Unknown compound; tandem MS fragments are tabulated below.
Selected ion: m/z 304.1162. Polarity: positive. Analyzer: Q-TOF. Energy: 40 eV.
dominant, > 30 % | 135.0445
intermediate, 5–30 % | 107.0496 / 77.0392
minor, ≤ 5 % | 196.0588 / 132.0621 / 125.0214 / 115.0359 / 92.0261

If [M+H]+ is correct, the neutral compound is 304.1162 - 1.0073 = 303.1089 Da.
Elemental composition C14H16F3NO3 (+2.3 ppm, RDBE 6), picked from 43 formulas within 10 ppm.
Taking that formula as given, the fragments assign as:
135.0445 C8H7O2+, loss of C6H10F3NO; methylenedioxybenzyl or methoxybenzoyl
115.0359 C6H5F2+, loss of C8H12FNO3
107.0496 C7H7O+, loss of C7H10F3NO2
92.0261 C6H4O+, loss of C8H13F3NO2
Fragment-to-structure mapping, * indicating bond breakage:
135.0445 *C(=O)c1ccc(OC)cc1
107.0496 *c1ccc(OC)cc1
92.0261 *Oc1ccc(*)cc1
The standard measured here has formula C14H16F3NO3 and structure COc1ccc(C(=O)N2CCC(O)(C(F)(F)F)CC2)cc1.
Alternative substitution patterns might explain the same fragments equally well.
